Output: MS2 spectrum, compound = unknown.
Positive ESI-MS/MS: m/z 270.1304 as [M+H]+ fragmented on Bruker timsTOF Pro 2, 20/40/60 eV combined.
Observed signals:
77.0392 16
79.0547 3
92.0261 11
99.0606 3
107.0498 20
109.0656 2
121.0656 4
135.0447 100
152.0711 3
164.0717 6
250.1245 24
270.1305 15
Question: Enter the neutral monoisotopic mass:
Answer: 269.1227
Question: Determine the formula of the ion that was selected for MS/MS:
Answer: C14H18F2NO2+
Question: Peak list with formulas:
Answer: 250.1245 C14H17FNO2+, 135.0447 C8H7O2+, 92.0261 C6H4O+
Question: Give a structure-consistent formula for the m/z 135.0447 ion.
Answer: C8H7O2+
Question: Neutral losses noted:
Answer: FH (hydrogen fluoride) to 250.1245
Question: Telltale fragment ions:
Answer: 135.0447 = methylenedioxybenzyl or methoxybenzoyl
Question: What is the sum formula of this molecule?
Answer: C14H17F2NO2
Question: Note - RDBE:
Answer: 6
Question: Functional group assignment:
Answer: amide; methoxy; benzene ring
Question: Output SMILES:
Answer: COc1cccc(C(=O)NCC2CCCC2(F)F)c1
